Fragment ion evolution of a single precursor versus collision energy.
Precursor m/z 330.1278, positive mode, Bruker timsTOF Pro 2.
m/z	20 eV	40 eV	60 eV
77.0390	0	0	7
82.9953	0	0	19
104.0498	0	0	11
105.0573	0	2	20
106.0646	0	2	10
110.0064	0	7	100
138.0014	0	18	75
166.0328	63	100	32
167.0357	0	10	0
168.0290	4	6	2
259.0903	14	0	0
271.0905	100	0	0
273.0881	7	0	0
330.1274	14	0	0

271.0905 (C15H15N2OS+) dominates at low energy and 110.0064 (C5H4NS+) at high energy.
Q: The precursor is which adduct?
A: [M+H]+
Q: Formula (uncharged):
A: C17H19N3O2S
Q: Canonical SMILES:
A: CCSc1ccc(C(=O)Nc2ccc(CNC(C)=O)cc2)cn1
